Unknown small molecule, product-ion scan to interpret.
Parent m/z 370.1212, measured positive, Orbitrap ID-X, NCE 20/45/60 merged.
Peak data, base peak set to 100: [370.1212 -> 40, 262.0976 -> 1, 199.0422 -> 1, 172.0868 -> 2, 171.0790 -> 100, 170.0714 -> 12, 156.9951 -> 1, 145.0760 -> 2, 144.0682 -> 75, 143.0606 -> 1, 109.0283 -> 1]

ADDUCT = [M+H]+
PRECURSOR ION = C19H20N3O3S+
FRAGMENTS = 170.0714 C10H8N3+
FORMULA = C19H19N3O3S
GROUPS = aniline nitrogen, sulfonamide, benzene ring, pyridine
SMILES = CCCOc1ccc(S(=O)(=O)Nc2cccc(-c3cccnc3)n2)cc1
